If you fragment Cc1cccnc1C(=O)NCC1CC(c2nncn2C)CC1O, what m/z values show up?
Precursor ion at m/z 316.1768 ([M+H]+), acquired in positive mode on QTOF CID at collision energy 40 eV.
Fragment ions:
72.0809:6[C4H10N+] 77.0390:4[C6H5+] 79.0546:9[C6H7+] 84.0560:12[C3H6N3+] 92.0501:62[C6H6N+] 120.0455:18[C7H6NO+] 147.0797:15 149.0720:5[C8H9N2O+] 150.1028:4[C8H12N3+] 162.1034:100[C9H12N3+] 197.1078:11[C13H13N2+] 205.1085:5[C10H13N4O+]
Ion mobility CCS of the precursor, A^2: 172.7
